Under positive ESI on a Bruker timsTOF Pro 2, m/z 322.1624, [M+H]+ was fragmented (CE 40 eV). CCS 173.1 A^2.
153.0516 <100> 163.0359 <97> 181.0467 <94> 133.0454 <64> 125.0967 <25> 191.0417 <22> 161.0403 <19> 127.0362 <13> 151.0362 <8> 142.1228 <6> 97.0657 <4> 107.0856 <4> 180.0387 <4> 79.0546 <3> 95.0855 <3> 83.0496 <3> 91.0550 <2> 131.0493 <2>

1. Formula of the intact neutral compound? C18H21F2NO2
2. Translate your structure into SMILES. CC1(C)C(NC(=O)C2CC2c2cccc(F)c2F)C2CCOC21
